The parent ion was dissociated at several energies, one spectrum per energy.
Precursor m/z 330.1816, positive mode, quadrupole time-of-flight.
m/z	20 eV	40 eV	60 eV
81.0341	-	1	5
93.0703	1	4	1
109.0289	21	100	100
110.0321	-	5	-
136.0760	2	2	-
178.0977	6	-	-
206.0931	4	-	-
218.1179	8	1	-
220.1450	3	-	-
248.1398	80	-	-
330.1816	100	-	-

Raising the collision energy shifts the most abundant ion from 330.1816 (C18H24N3O3+) to 109.0289 (C6H5O2+).
adduct: [M+H]+
fragments: 248.1398 C13H18N3O2+; 109.0289 C6H5O2+
formula: C18H23N3O3
smiles: Cc1ccoc1C(=O)N1CC2CCCC2(c2nc(C(C)C)no2)C1
